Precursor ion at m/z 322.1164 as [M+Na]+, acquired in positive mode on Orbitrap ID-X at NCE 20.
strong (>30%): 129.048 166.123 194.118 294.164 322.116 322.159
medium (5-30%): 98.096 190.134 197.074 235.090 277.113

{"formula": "C16H17N3O3", "precursor_ion": "C16H17N3NaO3+"}
